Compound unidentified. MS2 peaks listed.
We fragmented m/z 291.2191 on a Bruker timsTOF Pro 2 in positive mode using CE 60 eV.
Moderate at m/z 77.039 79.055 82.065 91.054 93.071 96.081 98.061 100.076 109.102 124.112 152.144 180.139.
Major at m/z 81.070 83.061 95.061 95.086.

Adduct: [M+H]+
Precursor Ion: C16H27N4O+
Formula: C16H26N4O
Rdbe: 6
Smiles: C1CCCCC12CCCN(C(=O)NCc1c[nH]nc1C)C2
